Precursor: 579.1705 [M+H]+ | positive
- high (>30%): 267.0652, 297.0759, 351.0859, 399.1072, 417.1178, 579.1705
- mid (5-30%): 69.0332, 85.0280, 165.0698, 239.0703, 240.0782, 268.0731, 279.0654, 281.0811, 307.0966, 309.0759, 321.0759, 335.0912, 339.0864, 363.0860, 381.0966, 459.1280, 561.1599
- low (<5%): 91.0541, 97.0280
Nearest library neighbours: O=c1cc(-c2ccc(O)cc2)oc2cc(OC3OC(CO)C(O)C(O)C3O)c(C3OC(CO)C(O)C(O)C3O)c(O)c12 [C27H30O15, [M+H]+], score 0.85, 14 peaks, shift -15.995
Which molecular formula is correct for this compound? C27H30O14
In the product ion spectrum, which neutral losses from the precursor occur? C6H10O5 (an anhydrohexose) to 417.1178, C6H12O6 (a hexose) to 399.1072
Ontology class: Phenylpropanoids and polyketides > Isoflavonoids
Groups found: phenol, alcohol, glycoside, benzene ring
What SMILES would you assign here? O=c1c(-c2ccc(OC3OC(CO)C(O)C(O)C3O)cc2)coc2c(C3OC(CO)C(O)C(O)C3O)c(O)ccc12
Instrument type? Orbitrap ID-X, MSn scans merged into one pseudo-MS2
CE: NCE 20/30/40/60 merged
